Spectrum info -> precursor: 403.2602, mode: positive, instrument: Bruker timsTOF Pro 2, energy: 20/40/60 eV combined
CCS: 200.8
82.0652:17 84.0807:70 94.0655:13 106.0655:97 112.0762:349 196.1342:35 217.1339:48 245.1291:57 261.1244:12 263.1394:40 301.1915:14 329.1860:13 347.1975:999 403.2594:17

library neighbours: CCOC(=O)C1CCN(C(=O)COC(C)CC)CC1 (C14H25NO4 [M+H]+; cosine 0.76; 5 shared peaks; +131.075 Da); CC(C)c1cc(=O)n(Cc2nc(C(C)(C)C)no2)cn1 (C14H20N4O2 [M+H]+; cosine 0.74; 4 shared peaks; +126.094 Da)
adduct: [M+H]+
neutral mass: 402.2519
formula: C23H34N2O4
fragments: 347.1975 C19H27N2O4+, 112.0762 C6H10NO+, 106.0655 C7H8N+
diagnostic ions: 84.0807 = tetrahydropyridinium (piperidine type)
rdbe: 8
smiles: CC(C)(C)OC(=O)C(NC(=O)C1CCN(C(=O)C(C)(C)C)CC1)c1ccccc1
name: tert-butyl (2S)-2-{[1-(2,2-dimethylpropanoyl)piperidin-4-yl]formamido}-2-phenylacetate
